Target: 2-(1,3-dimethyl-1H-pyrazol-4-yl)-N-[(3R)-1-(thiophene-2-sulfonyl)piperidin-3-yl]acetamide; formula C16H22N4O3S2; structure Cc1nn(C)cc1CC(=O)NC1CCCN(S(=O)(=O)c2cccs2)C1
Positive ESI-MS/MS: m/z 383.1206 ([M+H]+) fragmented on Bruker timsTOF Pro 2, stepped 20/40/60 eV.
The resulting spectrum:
**intense (over 30%)** 109.077 [C6H9N2+] 383.121 [C16H23N4O3S2+]
**moderate (5 to 30%)** 137.072 [C7H9N2O+] 146.958 [C4H3O2S2+] 230.031 [C9H12NO2S2+] 247.058 [C9H15N2O2S2+]
**faint (up to 5%)** 175.984 [C5H6NO2S2+]
